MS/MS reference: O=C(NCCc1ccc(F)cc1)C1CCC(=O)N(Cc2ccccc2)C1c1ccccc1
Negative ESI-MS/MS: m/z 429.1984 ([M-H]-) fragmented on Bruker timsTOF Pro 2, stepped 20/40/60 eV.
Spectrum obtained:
peak_mz = [70.031, 109.045, 112.041, 148.076, 160.079, 172.077, 192.083, 202.089, 234.094, 429.201]
rel = [12, 6, 38, 3, 4, 7, 11, 4, 100, 86]
label = ["C3H4NO-", "C7H6F-", "C5H6NO2-", "C9H10NO-", "", "C11H10NO-", "C11H11FNO-", "C12H12NO2-", "C13H13FNO2-", "C27H26FN2O2-"]
Collision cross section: 205.9
